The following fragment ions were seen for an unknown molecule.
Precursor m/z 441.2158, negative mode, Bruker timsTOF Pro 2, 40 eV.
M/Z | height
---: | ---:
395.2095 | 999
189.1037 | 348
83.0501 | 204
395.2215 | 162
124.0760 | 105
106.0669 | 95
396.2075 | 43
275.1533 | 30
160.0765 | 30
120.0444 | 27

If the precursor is [M+HCOO]-, then M = 441.2158 - 44.9982 = 396.2176 Da.
62 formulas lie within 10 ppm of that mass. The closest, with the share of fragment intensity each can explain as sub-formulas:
C20H33N2O4P -0.5 ppm, 100%
C19H29FN4O4 +0.8 ppm, 100%
C20H25FN8 -2.6 ppm, 100%
C22H28N4O3 +3.7 ppm, 100%
While C22H28N4O3 and C20H25FN8 explain an equal share of the peaks, the assignment goes to C22H28N4O3 (+3.7 ppm, RDBE 11).
Explaining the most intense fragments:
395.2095 C22H27N4O3-, loss of formic acid from the adduct (CH2O2)
189.1037 C11H13N2O-, loss of C12H16N2O4
124.0760 C7H10NO-, loss of C16H19N3O4
106.0669 C7H8N-, loss of C16H21N3O5
83.0501 C5H7O-, loss of C18H22N4O4
Identified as c1(C(C)C(=O)NCC2CN(C(=O)c3ccccc3)C3CCN2C3)c(C)noc1C (molecular formula C22H28N4O3).
